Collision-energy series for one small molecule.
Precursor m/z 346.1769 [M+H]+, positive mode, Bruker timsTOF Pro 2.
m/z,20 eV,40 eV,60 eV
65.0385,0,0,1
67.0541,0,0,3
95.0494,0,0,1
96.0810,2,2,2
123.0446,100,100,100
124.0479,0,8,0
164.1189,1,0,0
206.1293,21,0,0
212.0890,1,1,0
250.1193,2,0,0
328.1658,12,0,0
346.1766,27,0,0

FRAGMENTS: 328.1658 C18H22N3O3+; 206.1293 C11H16N3O+; 123.0446 C7H7O2+
FORMULA: C18H23N3O4
SMILES: Cc1coc(C)c1C(=O)N1CCCC(O)(Cc2nc(C3CC3)no2)C1
